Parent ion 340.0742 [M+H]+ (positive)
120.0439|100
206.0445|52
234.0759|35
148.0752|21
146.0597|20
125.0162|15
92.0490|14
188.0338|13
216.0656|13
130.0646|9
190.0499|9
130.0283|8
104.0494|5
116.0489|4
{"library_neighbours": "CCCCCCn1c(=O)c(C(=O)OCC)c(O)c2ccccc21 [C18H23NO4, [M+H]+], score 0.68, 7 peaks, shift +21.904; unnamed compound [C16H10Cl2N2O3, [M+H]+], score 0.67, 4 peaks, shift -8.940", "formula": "C17H13N3O3S", "rdbe": "13", "smiles": "CCn1c(=O)c(-c2nc(-c3cccs3)no2)c(O)c2ccccc21", "name": "1-ETHYL-4-HYDROXY-3-[3-(THIOPHEN-2-YL)-1,2,4-OXADIAZOL-5-YL]-1,2-DIHYDROQUINOLIN-2-ONE", "instrument": "Orbitrap ID-X", "collision_energy": "60% (normalized)"}
